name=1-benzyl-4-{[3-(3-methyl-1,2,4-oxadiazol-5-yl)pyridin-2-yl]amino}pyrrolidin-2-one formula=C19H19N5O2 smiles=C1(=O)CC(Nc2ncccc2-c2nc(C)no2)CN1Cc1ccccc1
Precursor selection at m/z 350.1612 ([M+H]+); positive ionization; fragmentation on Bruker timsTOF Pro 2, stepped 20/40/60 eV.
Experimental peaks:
91.055 (999) = C7H7+
93.045 (24) = C5H5N2+
94.053 (151) = C5H6N2+
96.045 (102) = C5H6NO+
120.056 (28) = C6H6N3+
136.051 (31)
174.092 (989) = C11H12NO+
177.078 (860) = C8H9N4O+
350.162 (68) = C19H20N5O2+
Collision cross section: 184.2
